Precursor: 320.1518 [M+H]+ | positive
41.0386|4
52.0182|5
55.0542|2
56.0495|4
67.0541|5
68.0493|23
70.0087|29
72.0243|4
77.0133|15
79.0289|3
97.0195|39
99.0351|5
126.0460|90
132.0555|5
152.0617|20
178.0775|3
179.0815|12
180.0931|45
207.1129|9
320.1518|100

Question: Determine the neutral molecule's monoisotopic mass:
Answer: 319.1445
Question: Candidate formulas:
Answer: C15H18FN5O2 (+0.2 ppm), C11H23F2NO7 (+0.8 ppm), C15H26FNOS2 (+1.7 ppm), C9H24Cl2FN7 (-2.8 ppm), C10H18F5N5O (+4.3 ppm); 16 CHNOPSFCl formulas within 5 ppm
Question: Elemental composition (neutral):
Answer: C15H18FN5O2
Question: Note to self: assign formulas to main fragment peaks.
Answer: 207.1129 C11H15N2O2+; 180.0931 C9H11FN3+; 179.0815 C9H11N2O2+; 152.0617 C7H7FN3+; 126.0460 C5H5FN3+; 97.0195 C4H2FN2+; 77.0133 C4HN2+; 68.0493 C4H6N+
Question: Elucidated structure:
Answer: O=C1CN(C2CCN(c3ncncc3F)CC2)C(=O)N1C1CC1
Question: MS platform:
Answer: Orbitrap ID-X, MSn scans merged into one pseudo-MS2
Question: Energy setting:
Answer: NCE 20/40/45/60 merged
